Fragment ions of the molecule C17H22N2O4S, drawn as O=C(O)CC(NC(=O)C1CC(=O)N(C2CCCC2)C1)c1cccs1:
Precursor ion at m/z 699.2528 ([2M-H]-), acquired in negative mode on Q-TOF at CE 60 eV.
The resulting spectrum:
DOMINANT (> 30 %):
195.1138 [C10H15N2O2-]; 349.1226 [C17H21N2O4S-]
INTERMEDIATE (5–30 %):
98.0240 [C4H4NO2-]; 170.0286 [C7H8NO2S-]
MINOR (≤ 5 %):
153.0014 [C7H5O2S-]; 178.0865 [C10H12NO2-]; 194.1188 [C11H16NO2-]
Ion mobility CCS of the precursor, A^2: 253.9
